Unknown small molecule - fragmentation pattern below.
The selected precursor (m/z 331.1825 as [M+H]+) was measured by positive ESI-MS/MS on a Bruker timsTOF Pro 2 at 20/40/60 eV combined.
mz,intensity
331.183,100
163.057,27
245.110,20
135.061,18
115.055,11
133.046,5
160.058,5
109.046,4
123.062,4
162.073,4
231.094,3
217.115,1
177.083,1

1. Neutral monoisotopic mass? 330.1744
2. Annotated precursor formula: C19H24FN2O2+
3. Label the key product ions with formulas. 245.110 C14H14FN2O+, 135.061 C9H8F+, 133.046 C9H6F+, 123.062 C8H8F+, 109.046 C7H6F+
4. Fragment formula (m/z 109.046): C7H6F+
5. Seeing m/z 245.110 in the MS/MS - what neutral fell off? C5H10O
6. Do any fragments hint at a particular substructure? 109.046 = fluorobenzyl
7. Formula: C19H23FN2O2
8. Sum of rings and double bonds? 9
9. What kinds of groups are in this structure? benzene ring; aryl fluoride
10. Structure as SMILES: Cc1cc(C=Cc2nnc(C3CCOC3C(C)(C)C)o2)ccc1F
